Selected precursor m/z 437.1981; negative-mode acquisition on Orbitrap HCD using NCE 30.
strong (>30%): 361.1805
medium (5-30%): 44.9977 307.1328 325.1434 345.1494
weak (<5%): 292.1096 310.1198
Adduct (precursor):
[M+HCOO]-
Formula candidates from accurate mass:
C22H29FO5 (0.0 ppm), C20H31F3O2S (+0.5 ppm), C23H33FS2 (-2.2 ppm), C12H31Cl2FN8O (+4.3 ppm), C17H30ClF5N2 (-4.8 ppm); 37 CHNOPSFCl formulas within 5 ppm
Which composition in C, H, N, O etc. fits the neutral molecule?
C22H29FO5
Interpreted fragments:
361.1805 C21H26FO4-, 325.1434 C20H21O4-, 307.1328 C20H19O3-, 292.1096 C19H16O3-
Substructure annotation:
ketone; alcohol; steroid-type tetracycle
Structure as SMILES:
C1(O)(C(=O)CO)C(C)CC2C3CCC4=CC(=O)C=CC4(C)C3(F)C(O)CC21C
